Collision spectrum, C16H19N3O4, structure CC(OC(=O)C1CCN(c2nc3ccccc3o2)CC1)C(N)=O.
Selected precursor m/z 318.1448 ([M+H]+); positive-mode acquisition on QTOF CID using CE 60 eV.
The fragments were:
TALL (over 30%): m/z 147.056 [C8H7N2O+], 173.072 [C10H9N2O+]
MEDIUM (5 to 30%): m/z 201.103 [C12H13N2O+], 134.049 [C7H6N2O+], 120.045 [C7H6NO+], 135.055 [C7H7N2O+], 133.052, 77.039 [C6H5+]
SHORT (up to 5%): m/z 93.034 [C6H5O+], 247.108 [C13H15N2O3+]
